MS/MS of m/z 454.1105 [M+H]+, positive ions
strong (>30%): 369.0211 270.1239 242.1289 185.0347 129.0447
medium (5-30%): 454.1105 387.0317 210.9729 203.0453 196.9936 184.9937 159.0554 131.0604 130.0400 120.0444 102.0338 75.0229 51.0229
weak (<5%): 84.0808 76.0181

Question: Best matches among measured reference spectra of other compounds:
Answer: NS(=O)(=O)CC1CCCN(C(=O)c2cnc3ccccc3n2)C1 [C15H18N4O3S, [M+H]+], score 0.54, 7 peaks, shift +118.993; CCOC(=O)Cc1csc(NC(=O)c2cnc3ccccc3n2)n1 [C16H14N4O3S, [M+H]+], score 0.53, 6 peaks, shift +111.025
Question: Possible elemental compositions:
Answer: C22H20ClN5O2S (+1.3 ppm), C16H24FN3O7S2 (-1.6 ppm), C16H28Cl2F2NO5P (-4.0 ppm); 149 CHNOPSFCl formulas within 5 ppm
Question: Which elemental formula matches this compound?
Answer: C22H20ClN5O2S
Question: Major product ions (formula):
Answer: 369.0211 C17H10ClN4O2S+; 270.1239 C15H16N3O2+; 242.1289 C14H16N3O+; 210.9729 C8H4ClN2OS+; 185.0347 C10H5N2O2+; 131.0604 C8H7N2+; 130.0400 C7H4N3+; 129.0447 C8H5N2+
Question: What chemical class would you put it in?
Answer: Organoheterocyclic compounds > Benzopyrazoles > Indazoles
Question: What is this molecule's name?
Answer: N~1~-(6-CHLORO-1,3-BENZOTHIAZOL-2-YL)-2-[3-(PIPERIDINOCARBONYL)-1H-INDAZOL-1-YL]ACETAMIDE
Question: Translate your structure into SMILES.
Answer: O=C(Cn1nc(C(=O)N2CCCCC2)c2ccccc21)Nc1nc2ccc(Cl)cc2s1
Question: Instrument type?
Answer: Orbitrap ID-X, MSn scans merged into one pseudo-MS2
Question: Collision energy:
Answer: merged NCE 20/30/40/60
